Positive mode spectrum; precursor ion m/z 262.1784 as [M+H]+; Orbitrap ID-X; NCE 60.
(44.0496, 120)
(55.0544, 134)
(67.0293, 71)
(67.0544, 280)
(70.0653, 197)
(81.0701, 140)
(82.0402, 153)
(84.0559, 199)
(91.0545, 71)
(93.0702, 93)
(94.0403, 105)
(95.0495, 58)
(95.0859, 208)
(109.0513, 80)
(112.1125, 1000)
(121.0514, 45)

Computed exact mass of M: 261.1702. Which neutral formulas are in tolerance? C14H22F3N (+2.6 ppm), C11H24ClN5 (-3.4 ppm), C12H19N7 (+3.6 ppm); 4 CHNOPSFCl formulas within 5 ppm. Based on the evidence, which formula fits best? C12H19N7. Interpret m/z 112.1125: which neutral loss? C5H6N6. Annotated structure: CNC1(CNc2nccn3nnnc23)CCCCC1.
